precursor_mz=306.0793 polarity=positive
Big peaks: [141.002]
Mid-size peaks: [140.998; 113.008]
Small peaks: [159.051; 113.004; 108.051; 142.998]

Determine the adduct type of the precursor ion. [M+H-CH3OH]+
What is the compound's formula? C16H19NO5S
Deduce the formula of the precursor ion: C15H16NO4S+
Fragment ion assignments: 141.002 C6H5O2S+
Which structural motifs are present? carboxylic acid, methoxy, tertiary amine, morpholine, furan, thiophene
Structure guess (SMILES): C1(c2ccc(COC)o2)COCCN1Cc1ccc(C(=O)O)s1
Structure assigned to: 5-({3-[5-(methoxymethyl)furan-2-yl]morpholin-4-yl}methyl)thiophene-2-carboxylic acid
Which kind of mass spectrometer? Bruker timsTOF Pro 2
Collision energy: 40 eV
Collision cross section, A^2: 166.6
